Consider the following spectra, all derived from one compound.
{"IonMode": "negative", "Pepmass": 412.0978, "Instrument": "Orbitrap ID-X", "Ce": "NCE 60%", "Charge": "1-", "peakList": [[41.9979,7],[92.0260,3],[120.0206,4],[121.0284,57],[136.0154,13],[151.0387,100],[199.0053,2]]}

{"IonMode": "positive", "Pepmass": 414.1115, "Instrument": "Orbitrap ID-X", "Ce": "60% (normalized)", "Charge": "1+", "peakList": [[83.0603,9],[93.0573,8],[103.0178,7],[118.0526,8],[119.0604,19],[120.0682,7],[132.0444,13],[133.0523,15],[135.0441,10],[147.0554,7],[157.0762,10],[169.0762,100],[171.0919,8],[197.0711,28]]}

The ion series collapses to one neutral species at 413.1051 from 412.0978 as [M-H]-; 413.1042 from 414.1115 as [M+H]+.
formula	C20H19N3O5S
fragments	from the [M+H]+ precursor, 197.0711 C12H9N2O+; 169.0762 C11H9N2+; 157.0762 C10H9N2+; 135.0441 C8H7O2+; 83.0603 C4H7N2+
smiles	COC(=O)c1ccc(S(=O)(=O)Nc2ccccc2Cc2nc(C3CC3)no2)cc1
